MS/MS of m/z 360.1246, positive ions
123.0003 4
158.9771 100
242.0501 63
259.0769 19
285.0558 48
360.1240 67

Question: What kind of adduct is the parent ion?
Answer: [M+H]+
Question: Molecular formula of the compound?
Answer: C16H23Cl2N3O2
Question: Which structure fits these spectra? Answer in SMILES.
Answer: CC(CO)NC(=O)NC1CCN(Cc2cc(Cl)cc(Cl)c2)CC1
Question: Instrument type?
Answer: Bruker timsTOF Pro 2
Question: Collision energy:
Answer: stepped 20/40/60 eV
Question: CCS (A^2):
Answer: 185.6
